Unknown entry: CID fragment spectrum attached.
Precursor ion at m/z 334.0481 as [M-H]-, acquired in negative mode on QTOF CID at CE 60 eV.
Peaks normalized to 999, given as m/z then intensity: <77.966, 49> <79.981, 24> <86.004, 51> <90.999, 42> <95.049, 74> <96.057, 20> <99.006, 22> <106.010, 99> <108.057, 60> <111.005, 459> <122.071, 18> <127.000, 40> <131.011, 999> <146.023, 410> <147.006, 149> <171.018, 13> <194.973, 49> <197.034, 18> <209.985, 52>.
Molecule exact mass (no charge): 335.0551
Loss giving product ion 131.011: C6H9N3O3S
From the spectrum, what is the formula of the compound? C12H12F3N3O3S
Detected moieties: alcohol, aniline nitrogen, sulfonamide, benzene ring, pyrazole, aryl fluoride
Resolved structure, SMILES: Cc1cc(NS(=O)(=O)c2cc(F)c(F)c(F)c2)nn1CCO
